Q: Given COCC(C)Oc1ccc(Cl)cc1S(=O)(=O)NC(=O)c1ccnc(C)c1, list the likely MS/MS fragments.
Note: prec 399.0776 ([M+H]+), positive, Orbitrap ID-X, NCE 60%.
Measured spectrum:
137.0706 | 100; 119.0600 | 86; 94.0648 | 9; 138.0547 | 7; 73.0645 | 6; 45.0333 | 5; 109.0757 | 4; 93.0570 | 3
